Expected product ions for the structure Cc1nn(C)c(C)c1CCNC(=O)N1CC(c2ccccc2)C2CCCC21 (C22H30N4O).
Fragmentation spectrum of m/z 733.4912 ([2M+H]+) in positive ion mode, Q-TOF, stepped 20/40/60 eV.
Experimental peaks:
{"peaks": [[91.055, 3], [95.050, 3], [129.071, 2], [137.107, 7], [157.102, 3], [171.116, 8], [180.114, 3], [188.144, 8], [214.123, 24], [367.250, 100]]}
CCS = 271.2
